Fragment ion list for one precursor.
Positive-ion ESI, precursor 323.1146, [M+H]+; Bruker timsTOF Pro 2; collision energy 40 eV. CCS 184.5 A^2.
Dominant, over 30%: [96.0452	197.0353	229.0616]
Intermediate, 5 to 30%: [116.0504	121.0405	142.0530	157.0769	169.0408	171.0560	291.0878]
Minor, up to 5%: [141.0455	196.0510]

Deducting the [M+H]+ adduct from the precursor gives 323.1146 - 1.0073 = 322.1073 Da.
62 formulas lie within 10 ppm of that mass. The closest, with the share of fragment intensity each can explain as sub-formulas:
C10H14N10OS +0.1 ppm, 100%
C17H14N4O3 +2.3 ppm, 100%
C11H15N8O2P +5.5 ppm, 100%
Parsimony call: C17H14N4O3 (+2.3 ppm, RDBE 13) beats C10H14N10OS, which covers the fragments equally but needs more heteroatom kinds.
Taking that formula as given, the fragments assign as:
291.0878 C16H11N4O2+, loss of methanol (CH4O)
229.0616 C12H9N2O3+, loss of C5H6N2
197.0353 C11H5N2O2+, loss of C6H10N2O
171.0560 C10H7N2O+, loss of C7H8N2O2
157.0769 C10H9N2+, loss of C7H6N2O3
142.0530 C9H6N2+, loss of C8H9N2O3
121.0405 C6H5N2O+, loss of C11H10N2O2
Result: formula C17H14N4O3, SMILES c1(C(=O)OC)cc(C(=O)Nc2ccncc2)n(-c2ccccc2)n1
